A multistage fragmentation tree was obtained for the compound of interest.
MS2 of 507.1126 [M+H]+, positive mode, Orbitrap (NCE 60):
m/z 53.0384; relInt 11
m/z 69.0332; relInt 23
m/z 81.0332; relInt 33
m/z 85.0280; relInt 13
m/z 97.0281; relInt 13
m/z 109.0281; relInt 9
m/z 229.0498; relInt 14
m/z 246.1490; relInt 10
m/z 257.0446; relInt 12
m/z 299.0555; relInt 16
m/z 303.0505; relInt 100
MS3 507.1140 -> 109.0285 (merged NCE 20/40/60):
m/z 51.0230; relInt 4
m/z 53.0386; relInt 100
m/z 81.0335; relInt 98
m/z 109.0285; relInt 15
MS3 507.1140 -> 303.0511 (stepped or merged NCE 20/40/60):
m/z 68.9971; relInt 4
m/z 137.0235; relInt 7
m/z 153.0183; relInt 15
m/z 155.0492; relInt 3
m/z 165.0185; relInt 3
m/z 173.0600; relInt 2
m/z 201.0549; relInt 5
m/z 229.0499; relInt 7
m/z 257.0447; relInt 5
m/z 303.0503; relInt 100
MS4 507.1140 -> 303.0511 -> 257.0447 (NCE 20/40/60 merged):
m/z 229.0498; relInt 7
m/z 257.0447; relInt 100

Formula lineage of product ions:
C23H23O13+ -(C17H18O11)-> C6H5O2+
C23H23O13+ -(C8H12O6)-> C15H11O7+ -(CH2O2)-> C14H9O5+
- Elemental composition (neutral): C23H22O13
- Structure, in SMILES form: CC(=O)OCC1OC(Oc2c(-c3ccc(O)c(O)c3)oc3cc(O)cc(O)c3c2=O)C(O)C(O)C1O
- In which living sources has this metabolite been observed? Morus alba, Consolida oliveriana, Morus indica, Morus bombycis, among others
